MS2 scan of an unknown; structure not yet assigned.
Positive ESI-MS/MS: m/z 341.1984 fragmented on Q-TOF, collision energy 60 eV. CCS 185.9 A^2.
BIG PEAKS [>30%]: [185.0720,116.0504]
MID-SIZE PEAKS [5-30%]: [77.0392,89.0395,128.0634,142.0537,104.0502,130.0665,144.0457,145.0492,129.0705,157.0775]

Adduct [M+H]+ -> M = 341.1984 - 1.0073 = 340.1911 Da
Within 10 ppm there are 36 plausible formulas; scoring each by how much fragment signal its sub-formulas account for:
C19H24N4O2 +3.5 ppm, 97%
C14H22F2N8 -7.1 ppm, 93%
C12H21FN10O +8.1 ppm, 60%
C24H24N2 -8.3 ppm, 57%
Note: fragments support C19H24N4O2 best. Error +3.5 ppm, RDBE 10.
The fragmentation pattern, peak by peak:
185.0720 C11H9N2O+, loss of C8H16N2O
157.0775 C10H9N2+, loss of C9H16N2O2
142.0537 C9H6N2+, loss of C10H19N2O2
104.0502 C7H6N+, loss of C12H19N3O2
77.0392 C6H5+, loss of C13H20N4O2; phenyl
Fragment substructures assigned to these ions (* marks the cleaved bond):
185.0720 *C(=O)c1cn(-c2ccccc2)nc1C
157.0775 *c1cn(-c2ccccc2)nc1C
142.0537 *c1cn(-c2ccccc2)nc1*
77.0392 *c1ccccc1
Everything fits CC(=O)NCC1CCN(C(=O)c2cn(-c3ccccc3)nc2C)CC1, a C19H24N4O2 molecule.
